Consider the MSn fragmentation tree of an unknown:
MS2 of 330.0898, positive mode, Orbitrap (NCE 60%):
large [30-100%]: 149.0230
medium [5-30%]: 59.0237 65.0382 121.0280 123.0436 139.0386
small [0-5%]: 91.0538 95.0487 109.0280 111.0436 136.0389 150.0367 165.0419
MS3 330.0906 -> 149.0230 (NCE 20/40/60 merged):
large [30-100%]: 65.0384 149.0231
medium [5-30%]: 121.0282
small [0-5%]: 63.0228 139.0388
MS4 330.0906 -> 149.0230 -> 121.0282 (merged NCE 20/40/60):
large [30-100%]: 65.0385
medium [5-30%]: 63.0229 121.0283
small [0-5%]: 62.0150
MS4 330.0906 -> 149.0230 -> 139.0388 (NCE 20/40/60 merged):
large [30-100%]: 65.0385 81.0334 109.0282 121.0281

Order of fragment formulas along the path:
C16H16N3O3S+ -(C8H11N3S)-> C8H5O3+ -(CO)-> C7H5O2+
PRECURSOR_TYPE:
[M+H]+
State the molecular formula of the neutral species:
C16H15N3O3S
SMILES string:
Cc1cccc(NC(=S)NNC(=O)c2ccc3c(c2)OCO3)c1
